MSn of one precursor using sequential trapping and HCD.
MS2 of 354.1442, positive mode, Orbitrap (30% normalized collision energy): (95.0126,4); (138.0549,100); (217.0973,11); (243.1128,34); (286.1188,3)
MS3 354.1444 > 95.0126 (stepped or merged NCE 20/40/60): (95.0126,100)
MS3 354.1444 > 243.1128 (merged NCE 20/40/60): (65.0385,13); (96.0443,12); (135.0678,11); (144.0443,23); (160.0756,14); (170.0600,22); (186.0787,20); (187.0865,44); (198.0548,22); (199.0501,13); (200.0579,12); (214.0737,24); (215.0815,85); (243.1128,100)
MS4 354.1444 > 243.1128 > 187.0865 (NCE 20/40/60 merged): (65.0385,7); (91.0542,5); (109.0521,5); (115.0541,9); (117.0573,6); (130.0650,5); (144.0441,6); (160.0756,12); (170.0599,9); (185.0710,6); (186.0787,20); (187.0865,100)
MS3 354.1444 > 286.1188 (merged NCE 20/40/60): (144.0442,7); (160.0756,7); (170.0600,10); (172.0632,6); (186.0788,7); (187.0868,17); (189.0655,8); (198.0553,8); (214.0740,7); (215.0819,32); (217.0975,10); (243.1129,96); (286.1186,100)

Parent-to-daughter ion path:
C19H20N3O4+ -(C14H17N3O2)-> C5H3O2+
C19H20N3O4+ -(C5H5NO2)-> C14H15N2O2+ -(C3H4O)-> C11H11N2O+
C19H20N3O4+ -(C4H4O)-> C15H16N3O3+
- Give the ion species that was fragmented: [M+H]+
- Give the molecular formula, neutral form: C19H19N3O4
- Elucidated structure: CCOc1ccc(-c2ccc(=O)n(CCNC(=O)c3ccco3)n2)cc1
